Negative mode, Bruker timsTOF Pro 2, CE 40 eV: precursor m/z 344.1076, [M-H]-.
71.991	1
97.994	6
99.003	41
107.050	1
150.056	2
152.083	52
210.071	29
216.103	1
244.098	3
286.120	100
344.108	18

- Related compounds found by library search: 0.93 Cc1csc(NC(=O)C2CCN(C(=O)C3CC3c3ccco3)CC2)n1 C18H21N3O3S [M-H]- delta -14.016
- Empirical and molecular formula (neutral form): C17H19N3O3S
- Elucidated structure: o1cccc1C1CC1C(=O)N1CCC(C(=O)Nc2nccs2)CC1
